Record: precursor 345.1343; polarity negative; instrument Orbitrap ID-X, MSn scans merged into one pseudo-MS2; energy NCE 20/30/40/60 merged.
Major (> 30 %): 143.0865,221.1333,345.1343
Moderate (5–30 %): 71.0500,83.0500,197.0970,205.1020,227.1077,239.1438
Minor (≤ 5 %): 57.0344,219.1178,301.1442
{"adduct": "[M-H]-", "formula": "C19H22O6", "fragments": "239.1438 C17H19O-; 221.1333 C17H17-; 143.0865 C11H11-", "class": "Diterpenoids", "np_class": "Terpenoids; Diterpenoids; Gibberellins", "groups": "carboxylic acid; lactone; alcohol", "smiles": "C=C1CC23CC1(O)CCC2C12C=CC(O)C(C)(C(=O)O1)C2C3C(=O)O", "name": "Gibberellins"}
